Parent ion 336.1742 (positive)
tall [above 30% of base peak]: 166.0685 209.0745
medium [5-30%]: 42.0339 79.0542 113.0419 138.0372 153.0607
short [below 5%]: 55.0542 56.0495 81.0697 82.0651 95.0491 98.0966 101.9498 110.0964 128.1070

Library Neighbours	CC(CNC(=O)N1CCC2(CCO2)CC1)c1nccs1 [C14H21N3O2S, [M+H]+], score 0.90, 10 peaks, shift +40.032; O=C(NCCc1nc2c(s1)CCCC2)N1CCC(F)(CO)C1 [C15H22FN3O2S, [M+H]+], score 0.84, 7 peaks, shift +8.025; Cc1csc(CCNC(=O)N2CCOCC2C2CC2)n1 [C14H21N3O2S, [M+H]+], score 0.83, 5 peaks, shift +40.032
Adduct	[M+H]+
Neutral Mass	335.1667
Formula	C17H25N3O2S
Smiles	O=C(NCCc1nc2c(s1)CCCC2)N1CCC2(CCO2)CC1
Instrument	Orbitrap ID-X
Collision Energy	NCE 60%
